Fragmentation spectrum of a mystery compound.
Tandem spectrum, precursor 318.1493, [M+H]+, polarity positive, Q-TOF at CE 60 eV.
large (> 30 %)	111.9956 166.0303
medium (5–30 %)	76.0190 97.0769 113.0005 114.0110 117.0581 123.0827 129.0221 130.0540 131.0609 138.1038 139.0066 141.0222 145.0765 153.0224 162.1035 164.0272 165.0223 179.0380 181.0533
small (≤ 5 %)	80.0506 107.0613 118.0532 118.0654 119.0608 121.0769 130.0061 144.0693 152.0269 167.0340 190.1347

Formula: C16H20ClN5. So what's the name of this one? N-[1-(3-chloropyridin-2-yl)pyrrolidin-3-yl]-6-ethyl-2-methylpyrimidin-4-amine. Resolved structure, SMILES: CCc1cc(NC2CCN(c3ncccc3Cl)C2)nc(C)n1.
